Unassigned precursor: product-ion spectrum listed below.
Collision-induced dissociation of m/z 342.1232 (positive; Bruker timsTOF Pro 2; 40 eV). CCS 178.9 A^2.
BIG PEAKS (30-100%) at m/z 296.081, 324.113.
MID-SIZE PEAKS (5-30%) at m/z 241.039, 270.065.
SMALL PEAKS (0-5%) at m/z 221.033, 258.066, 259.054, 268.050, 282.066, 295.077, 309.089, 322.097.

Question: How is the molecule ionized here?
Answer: [M+H]+
Question: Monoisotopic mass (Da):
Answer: 341.1151
Question: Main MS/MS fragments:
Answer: 324.113 C16H14F4N3+; 296.081 C14H10F4N3+; 270.065 C12H8F4N3+; 241.039 C11H5F4N2+
Question: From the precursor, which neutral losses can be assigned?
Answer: H2O (water) to 324.113
Question: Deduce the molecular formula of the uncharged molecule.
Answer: C16H15F4N3O
Question: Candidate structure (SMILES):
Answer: OC1CCCN(c2ncc(-c3ccc(F)c(C(F)(F)F)c3)cn2)C1
